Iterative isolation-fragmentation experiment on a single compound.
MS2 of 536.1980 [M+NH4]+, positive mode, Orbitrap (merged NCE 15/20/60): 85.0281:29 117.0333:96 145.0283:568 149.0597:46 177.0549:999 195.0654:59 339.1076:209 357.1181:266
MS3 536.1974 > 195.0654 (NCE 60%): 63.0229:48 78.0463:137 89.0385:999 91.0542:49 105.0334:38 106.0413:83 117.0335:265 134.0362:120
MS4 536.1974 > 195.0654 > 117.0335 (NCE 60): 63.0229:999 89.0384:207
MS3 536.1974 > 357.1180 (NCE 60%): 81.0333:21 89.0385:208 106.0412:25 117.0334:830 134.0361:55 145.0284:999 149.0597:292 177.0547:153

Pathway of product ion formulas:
C22H34NO14+ -(C12H23NO10)-> C10H11O4+ -(C2H6O3)-> C8H5O+
C22H34NO14+ -(C6H13NO5)-> C16H21O9+
FORMULA	C22H30O14
NP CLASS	Shikimates and Phenylpropanoids / Phenylpropanoids (C6-C3)
NAME	Arillatose B
SMILES	COc1cc(C=CC(=O)OCC2OC(OC3(CO)OC(CO)C(O)C3O)C(O)C(O)C2O)ccc1O
